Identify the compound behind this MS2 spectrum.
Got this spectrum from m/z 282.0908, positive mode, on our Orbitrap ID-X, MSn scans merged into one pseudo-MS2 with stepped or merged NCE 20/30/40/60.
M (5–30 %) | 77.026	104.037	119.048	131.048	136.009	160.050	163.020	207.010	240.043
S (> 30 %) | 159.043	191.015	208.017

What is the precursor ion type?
[M+H]+
Uncharged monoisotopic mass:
281.0834
Which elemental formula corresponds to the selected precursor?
C12H16N3O3S+
Fragment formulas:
208.017 C8H6N3O2S+; 191.015 C8H5N3OS+; 159.043 C8H5N3O+
Peak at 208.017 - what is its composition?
C8H6N3O2S+
What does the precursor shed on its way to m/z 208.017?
C4H10O
Neutral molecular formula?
C12H15N3O3S
Hydrogen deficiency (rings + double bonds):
7
Identify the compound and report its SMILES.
CCC[S+]([O-])c1ccc2nc(NC(=O)OC)[nH]c2c1
Substance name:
Ricobendazole
